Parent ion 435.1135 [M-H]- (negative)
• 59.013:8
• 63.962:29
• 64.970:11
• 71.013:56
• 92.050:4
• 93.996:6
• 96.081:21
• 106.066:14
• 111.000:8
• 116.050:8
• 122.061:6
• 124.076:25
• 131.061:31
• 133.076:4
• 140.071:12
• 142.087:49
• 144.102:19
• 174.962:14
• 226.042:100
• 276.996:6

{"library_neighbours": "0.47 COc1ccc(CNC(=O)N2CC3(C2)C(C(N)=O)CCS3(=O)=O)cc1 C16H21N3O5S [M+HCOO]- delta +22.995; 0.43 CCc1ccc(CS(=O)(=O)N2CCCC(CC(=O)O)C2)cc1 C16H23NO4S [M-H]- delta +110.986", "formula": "C21H25ClN2O4S", "fragments": "226.042 C14H9ClN-, 144.102 C7H14NO2-, 142.087 C7H12NO2-, 131.061 C8H7N2-, 124.076 C7H10NO-, 96.081 C6H10N-, 71.013 C3H3O2-, 63.962 O2S-", "class": "Fatty Acyls / Fatty acids and conjugates", "smiles": "N1(C)c2ccccc2C(NCCCCCCC(=O)O)c2ccc(Cl)cc2S1(=O)=O", "name": "Tianeptine", "instrument": "Orbitrap ID-X", "collision_energy": "NCE 60"}
